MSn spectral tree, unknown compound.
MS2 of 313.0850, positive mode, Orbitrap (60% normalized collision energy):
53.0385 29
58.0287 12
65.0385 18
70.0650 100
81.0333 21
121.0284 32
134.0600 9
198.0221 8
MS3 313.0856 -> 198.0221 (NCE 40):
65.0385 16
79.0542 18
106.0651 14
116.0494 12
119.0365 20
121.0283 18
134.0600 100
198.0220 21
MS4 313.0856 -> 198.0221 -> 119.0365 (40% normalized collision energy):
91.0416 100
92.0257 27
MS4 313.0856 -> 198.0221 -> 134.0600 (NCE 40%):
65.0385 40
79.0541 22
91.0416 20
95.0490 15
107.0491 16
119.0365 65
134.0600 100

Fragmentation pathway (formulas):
C13H17N2O5S+ -(C5H9NO2)-> C8H8NO3S+
Question: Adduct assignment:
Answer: [M+H]+
Question: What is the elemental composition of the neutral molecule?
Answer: C13H16N2O5S
Question: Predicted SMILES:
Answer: CNC(=O)C1CCCN1S(=O)(=O)c1ccccc1C(=O)O
